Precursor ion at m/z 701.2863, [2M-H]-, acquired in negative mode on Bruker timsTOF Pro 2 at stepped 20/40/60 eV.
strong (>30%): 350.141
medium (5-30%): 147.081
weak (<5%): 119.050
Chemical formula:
C21H21NO4
Q: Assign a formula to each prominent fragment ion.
350.141 C21H20NO4-; 147.081 C10H11O-
Any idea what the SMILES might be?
O=C(NC1(c2ccc3c(c2)OCO3)CC1)C1CCCc2c(O)cccc21
